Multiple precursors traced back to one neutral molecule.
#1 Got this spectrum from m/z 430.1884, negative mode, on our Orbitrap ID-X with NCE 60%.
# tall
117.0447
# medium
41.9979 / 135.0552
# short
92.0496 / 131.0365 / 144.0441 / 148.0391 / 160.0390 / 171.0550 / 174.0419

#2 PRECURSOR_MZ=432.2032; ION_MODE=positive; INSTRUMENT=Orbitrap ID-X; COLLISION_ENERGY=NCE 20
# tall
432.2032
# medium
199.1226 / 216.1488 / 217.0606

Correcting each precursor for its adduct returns 431.1957 from 430.1884 as [M-H]-; 431.1959 from 432.2032 as [M+H]+.
formula	C24H25N5O3
fragments	from the [M-H]- precursor, 41.9979 CNO-
smiles	N#Cc1ccc(CN2CCC(NC(=O)CC3NC(=O)c4ccccc4NC3=O)CC2)cc1
